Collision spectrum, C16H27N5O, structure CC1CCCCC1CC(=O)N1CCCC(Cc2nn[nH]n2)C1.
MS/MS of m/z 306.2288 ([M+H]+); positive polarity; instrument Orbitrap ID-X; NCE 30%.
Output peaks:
**over 30%** 140.118; 168.124
**5 to 30%** 98.096; 69.070; 111.117; 95.085; 123.091; 139.112; 121.101; 44.049
**up to 5%** 278.224; 96.080; 84.080; 306.230; 97.076
